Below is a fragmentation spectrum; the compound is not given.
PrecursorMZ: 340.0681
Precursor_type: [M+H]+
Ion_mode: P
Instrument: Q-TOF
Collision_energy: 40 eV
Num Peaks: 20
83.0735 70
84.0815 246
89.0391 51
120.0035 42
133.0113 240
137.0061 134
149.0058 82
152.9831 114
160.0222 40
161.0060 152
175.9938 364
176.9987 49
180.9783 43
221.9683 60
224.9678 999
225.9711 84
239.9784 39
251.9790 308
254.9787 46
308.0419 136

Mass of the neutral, [M+H]+ basis: 340.0681 - 1.0073 = 339.0608 Da
Even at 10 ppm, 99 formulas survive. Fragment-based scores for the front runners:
C9H16F3NO7S +2.6 ppm, 73%
C15H17NO4S2 +2.7 ppm, 88%
C11H13F3N3O4P +3.7 ppm, 72%
Top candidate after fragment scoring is C15H17NO4S2 at +2.7 ppm with RDBE 8.
Fragment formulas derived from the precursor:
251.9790 C10H6NO3S2+, loss of C5H12O
224.9678 C9H5O3S2+, loss of C6H13NO
175.9938 C9H4O2S+, loss of C6H14NO2S
133.0113 C8H5S+, loss of C7H13NO4S
84.0815 C5H10N+, loss of C10H8O4S2; tetrahydropyridinium (piperidine type)
Answer: C15H17NO4S2, COC(=O)c1sc2ccccc2c1S(=O)(=O)N1CCCCC1
